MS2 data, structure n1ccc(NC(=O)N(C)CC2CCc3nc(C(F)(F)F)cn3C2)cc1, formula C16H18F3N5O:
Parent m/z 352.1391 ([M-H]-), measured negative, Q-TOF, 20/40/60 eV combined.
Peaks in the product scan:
DOMINANT (30-100%)	148.0256, 232.1072 [C10H13F3N3-], 352.1404 [C16H17F3N5O-]
INTERMEDIATE (5-30%)	93.0464, 129.0279, 189.0643 [C8H8F3N2-]
MINOR (0-5%)	88.0008, 161.0329 [C6H4F3N2-]
